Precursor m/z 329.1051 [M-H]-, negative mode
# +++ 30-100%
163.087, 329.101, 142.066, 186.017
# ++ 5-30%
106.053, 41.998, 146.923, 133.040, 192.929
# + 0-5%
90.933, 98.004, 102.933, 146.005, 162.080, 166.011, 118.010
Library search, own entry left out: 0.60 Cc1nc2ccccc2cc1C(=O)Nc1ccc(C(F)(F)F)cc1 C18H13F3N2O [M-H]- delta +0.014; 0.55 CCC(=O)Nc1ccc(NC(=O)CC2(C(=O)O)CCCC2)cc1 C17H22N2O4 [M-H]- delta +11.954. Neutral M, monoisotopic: 330.1135. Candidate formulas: C10H16FN8O2P (+1.8 ppm), C8H17ClF2N8O2 (-2.2 ppm), C9H15FN10OS (-3.4 ppm), C18H19ClN2O2 (-3.4 ppm), C15H22O6S (-4.0 ppm); 36 CHNOPSFCl formulas within 5 ppm. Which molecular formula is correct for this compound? C18H19ClN2O2. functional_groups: amide, benzene ring, aryl chloride. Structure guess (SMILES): CCC(=O)Nc1ccc(NC(=O)CCc2ccccc2Cl)cc1. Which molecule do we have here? 3-(2-chlorophenyl)-N-[4-(propionylamino)phenyl]propanamide. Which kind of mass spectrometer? Orbitrap ID-X, MSn scans merged into one pseudo-MS2. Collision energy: NCE 20/40/45/60 merged.
